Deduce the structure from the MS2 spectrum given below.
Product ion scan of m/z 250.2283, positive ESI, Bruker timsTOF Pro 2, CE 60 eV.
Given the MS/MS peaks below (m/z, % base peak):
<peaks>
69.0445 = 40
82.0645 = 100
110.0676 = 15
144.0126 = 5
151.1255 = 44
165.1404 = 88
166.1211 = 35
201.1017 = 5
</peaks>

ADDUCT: [M+H-H2O]+
NEUTRAL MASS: 267.2311
PRECURSOR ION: C15H28N3+
FRAGMENTS: 165.1404 C10H17N2+; 82.0645 C5H8N+; 69.0445 C3H5N2+
FORMULA: C15H29N3O
RDBE: 3
GROUPS: amide, secondary amine, tertiary amine, piperidine, pyrrolidine
SMILES: CC(C)CN1CCC(C(=O)NCC2CCCCN2)C1
NAME: 1-(2-methylpropyl)-N-[(piperidin-2-yl)methyl]pyrrolidine-3-carboxamide
